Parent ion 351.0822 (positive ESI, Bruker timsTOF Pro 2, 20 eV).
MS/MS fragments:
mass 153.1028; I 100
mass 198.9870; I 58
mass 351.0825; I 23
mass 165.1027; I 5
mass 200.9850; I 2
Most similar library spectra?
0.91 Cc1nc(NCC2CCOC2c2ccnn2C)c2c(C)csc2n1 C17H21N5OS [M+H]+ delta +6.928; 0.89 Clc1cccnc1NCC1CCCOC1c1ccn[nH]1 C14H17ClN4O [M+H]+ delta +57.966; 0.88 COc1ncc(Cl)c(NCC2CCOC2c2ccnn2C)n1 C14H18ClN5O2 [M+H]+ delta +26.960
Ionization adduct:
[M+H]+
Best-fit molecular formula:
C15H19BrN4O
Structure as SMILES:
Cc1cc(NCC2CCOC2c2ccnn2C)ncc1Br
